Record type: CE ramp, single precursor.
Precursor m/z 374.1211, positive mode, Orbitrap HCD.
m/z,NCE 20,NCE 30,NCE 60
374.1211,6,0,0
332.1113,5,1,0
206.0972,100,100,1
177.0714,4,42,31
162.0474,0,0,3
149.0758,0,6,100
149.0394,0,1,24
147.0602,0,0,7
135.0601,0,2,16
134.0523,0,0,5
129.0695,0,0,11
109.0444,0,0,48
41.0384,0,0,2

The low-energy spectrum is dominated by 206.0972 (C12H13FNO+), the high-energy spectrum by 149.0758 (C10H10F+).
adduct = [M+H]+
fragments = 206.0972 C12H13FNO+; 177.0714 C11H10FO+; 149.0758 C10H10F+; 149.0394 C9H6FO+; 135.0601 C9H8F+; 129.0695 C10H9+; 109.0444 C7H6F+
formula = C20H20FNO3S
smiles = CC(=O)Oc1cc2c(s1)CCN(C(C(=O)C1CC1)c1ccccc1F)C2
name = Prasugrel
